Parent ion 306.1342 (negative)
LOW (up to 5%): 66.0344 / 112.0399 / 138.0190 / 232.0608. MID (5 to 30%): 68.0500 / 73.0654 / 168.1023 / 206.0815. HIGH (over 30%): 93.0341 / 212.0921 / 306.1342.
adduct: [M-H]-
candidate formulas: C14H23F2NO2S (-0.9 ppm), C11H22ClN5O3 (+1.2 ppm), C16H21NO5 (-1.6 ppm); 11 CHNOPSFCl formulas within 5 ppm
formula: C16H21NO5
precursor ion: C16H20NO5-
fragments: 232.0608 C12H10NO4-; 212.0921 C10H14NO4-; 206.0815 C11H12NO3-; 168.1023 C9H14NO2-; 112.0399 C5H6NO2-; 93.0341 C6H5O-; 73.0654 C4H9O-; 68.0500 C4H6N-
smiles: CC(C)(C)OC(=O)N1CC(Oc2ccccc2)CC1C(=O)O
instrument: Orbitrap ID-X
collision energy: 20% (normalized)
